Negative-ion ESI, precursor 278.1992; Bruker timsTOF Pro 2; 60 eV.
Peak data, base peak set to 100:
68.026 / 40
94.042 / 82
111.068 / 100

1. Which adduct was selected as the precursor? [M-H]-
2. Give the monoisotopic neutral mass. 279.2059
3. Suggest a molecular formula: C14H25N5O
4. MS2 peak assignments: 111.068 C4H7N4-, 94.042 C4H4N3-, 68.026 C2H2N3-
5. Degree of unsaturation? 5
6. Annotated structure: CC(CCC1CCCC1)NC(=O)NC(C)c1nc[nH]n1
7. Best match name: 3-(4-cyclopentylbutan-2-yl)-1-[1-(1H-1,2,4-triazol-3-yl)ethyl]urea
